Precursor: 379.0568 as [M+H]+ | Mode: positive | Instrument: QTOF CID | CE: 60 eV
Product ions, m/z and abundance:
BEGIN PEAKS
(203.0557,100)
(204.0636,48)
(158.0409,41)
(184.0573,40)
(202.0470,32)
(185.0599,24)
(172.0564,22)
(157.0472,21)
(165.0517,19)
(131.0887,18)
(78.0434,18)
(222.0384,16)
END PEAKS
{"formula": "C17H12F2N2O4S", "smiles": "O=C(O)c1cc(S(=O)(=O)Nc2ccc(F)cc2-c2ccc(F)cc2)c[nH]1"}
